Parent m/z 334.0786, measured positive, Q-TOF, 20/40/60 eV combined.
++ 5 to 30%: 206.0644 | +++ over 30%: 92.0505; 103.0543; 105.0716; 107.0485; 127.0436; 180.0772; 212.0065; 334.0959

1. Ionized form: [M+H]+
2. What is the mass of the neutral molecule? 333.0705
3. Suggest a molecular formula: C13H19NO5S2
4. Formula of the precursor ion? C13H20NO5S2+
5. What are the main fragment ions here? 212.0065 C5H10NO4S2+, 107.0485 C7H7O+, 103.0543 C8H7+
6. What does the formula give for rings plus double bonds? 5
7. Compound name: 4-(2-methoxy-5-methylbenzenesulfonyl)-1lambda6,4-thiazepane-1,1-dione
8. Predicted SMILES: COc1ccc(C)cc1S(=O)(=O)N1CCCS(=O)(=O)CC1
